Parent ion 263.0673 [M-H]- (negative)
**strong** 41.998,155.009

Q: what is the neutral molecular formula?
C12H12N2O5
Q: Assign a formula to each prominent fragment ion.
41.998 CNO-
Which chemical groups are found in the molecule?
carboxylic acid; imide; urea; carbamate; benzene ring
Predicted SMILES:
O=C(O)C1CNC(=O)N1C(=O)OCc1ccccc1
MS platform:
Orbitrap ID-X
CE:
NCE 15/20/60 merged
